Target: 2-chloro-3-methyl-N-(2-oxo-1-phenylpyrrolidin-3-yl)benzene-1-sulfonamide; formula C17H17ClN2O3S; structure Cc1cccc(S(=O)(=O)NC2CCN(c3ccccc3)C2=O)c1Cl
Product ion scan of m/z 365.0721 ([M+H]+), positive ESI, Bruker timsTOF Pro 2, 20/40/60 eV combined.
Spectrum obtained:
strong (>30%): 106.0655 [C7H8N+] 125.0156 [C7H6Cl+] 172.9825 [C7H6ClOS+] 365.0721 [C17H18ClN2O3S+]
medium (5-30%): 77.0390 [C6H5+] 89.0391 [C7H5+] 99.0001 104.0499 [C7H6N+] 105.0576 [C7H7N+] 109.0109 [C6H5S+] 110.0185 [C6H6S+] 130.0653 [C9H8N+] 131.0727 [C9H9N+] 132.0810 [C9H10N+] 144.9877 [C6H6ClS+] 160.0760 [C10H10NO+] 174.0789 [C10H10N2O+] 188.9775 [C7H6ClO2S+] 239.0484 [C10H11N2O3S+] 294.0353
CCS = 181.3
